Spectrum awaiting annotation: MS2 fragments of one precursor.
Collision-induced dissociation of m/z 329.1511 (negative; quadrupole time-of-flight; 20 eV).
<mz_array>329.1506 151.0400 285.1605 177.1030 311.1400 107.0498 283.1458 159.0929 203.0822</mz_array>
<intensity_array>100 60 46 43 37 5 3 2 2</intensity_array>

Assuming [M-H]-, subtracting the adduct gives 329.1511 + 1.0073 = 330.1584 Da for the neutral.
Got 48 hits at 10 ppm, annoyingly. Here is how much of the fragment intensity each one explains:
C11H22N8O2S -0.8 ppm, 100%
C18H22N2O4 +1.3 ppm, 100%
C15H23FN2O5 -2.2 ppm, 99%
C12H23N6O3P +4.4 ppm, 100%
C11H19FN8O3 +5.9 ppm, 100%
Parsimony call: C18H22N2O4 (+1.3 ppm, RDBE 9) beats C11H22N8O2S, which covers the fragments equally but needs more heteroatom kinds.
So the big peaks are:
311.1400 C18H19N2O3-, loss of water (H2O)
285.1605 C17H21N2O2-, loss of carbon dioxide (CO2)
283.1458 C17H19N2O2-, loss of formic acid (or H2O + CO) (CH2O2)
177.1030 C10H13N2O-, loss of C8H8O3
151.0400 C8H7O3-, loss of C10H14N2O
107.0498 C7H7O-, loss of C11H14N2O3
Fragment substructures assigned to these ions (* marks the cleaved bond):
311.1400 *C(=O)C1CC=CCC1C(=O)Nc1ccc(C)c(NC(C)=O)c1C
285.1605 *C1CC=CCC1C(=O)Nc1ccc(C)c(NC(C)=O)c1C
283.1458 *C1CC=CCC1C(=O)Nc1ccc(C)c(NC(C)=O)c1C
177.1030 *Nc1ccc(C)c(NC(C)=O)c1C
Final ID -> CC(=O)Nc1c(C)ccc(NC(=O)C2CC=CCC2C(=O)O)c1C | C18H22N2O4
